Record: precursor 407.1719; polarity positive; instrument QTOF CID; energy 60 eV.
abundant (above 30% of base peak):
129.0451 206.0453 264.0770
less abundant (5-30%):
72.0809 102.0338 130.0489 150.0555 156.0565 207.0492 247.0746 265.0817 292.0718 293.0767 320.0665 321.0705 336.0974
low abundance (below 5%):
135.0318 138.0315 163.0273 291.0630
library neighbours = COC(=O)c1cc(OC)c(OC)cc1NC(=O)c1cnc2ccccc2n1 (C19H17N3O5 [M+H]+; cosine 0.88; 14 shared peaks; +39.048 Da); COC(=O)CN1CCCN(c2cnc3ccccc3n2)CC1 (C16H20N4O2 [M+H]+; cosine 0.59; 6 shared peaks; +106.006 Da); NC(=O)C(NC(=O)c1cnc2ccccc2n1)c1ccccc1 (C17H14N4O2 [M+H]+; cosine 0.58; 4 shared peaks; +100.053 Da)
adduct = [M+H]+
formula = C22H22N4O4
precursor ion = C22H23N4O4+
fragments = 264.0770 C15H10N3O2+, 206.0453 C10H8NO4+, 129.0451 C8H5N2+
smiles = COc1cc(NC(=O)c2cnc3ccccc3n2)c(C(=O)N2CCCC2)cc1OC
